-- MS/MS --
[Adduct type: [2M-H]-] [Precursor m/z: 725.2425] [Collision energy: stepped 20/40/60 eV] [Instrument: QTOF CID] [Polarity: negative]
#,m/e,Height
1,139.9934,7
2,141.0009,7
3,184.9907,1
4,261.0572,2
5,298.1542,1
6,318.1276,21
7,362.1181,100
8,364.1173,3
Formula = C17H21N3O4S
Fragments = 362.1181 C17H20N3O4S-, 141.0009 C6H5O2S-
Rdbe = 9
Smiles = CCC(C)n1ncc(NS(=O)(=O)c2ccc(C(=O)O)cc2)c1C1CC1
Name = 4-{[1-(butan-2-yl)-5-cyclopropyl-1H-pyrazol-4-yl]sulfamoyl}benzoic acid
